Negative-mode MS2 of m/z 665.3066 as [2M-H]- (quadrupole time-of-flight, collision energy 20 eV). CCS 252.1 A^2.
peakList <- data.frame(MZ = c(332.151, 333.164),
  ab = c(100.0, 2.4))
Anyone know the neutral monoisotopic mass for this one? 333.1576
Molecular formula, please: C18H23NO5
